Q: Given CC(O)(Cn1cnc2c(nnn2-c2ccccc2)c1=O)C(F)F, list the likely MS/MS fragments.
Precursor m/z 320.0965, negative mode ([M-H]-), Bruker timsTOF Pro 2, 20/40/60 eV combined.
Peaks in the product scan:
- strong (over 30%): 212.0575 [C10H6N5O-]
- medium (5 to 30%): 65.0137 / 107.0125 / 183.0396 / 183.0438 / 184.0503
- weak (up to 5%): 320.0947 [C14H12F2N5O2-]
